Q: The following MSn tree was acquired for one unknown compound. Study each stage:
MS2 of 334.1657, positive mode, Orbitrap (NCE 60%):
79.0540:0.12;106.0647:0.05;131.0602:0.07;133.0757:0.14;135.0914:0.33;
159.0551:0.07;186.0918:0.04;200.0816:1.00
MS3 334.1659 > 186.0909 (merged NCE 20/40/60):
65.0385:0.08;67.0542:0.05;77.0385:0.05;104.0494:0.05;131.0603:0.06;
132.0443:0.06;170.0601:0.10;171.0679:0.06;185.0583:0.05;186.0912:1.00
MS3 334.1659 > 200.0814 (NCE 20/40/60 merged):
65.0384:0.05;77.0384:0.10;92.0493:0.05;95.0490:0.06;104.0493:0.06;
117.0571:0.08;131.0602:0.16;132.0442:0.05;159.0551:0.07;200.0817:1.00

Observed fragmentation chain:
C19H20N5O+ -(C8H10N2)-> C11H10N3O+
Question: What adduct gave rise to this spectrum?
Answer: [M+H]+
Question: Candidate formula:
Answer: C19H19N5O
Question: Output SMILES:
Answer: Cc1cc(NC(=O)c2ncnc3c2CCCC3)n(-c2ccccc2)n1
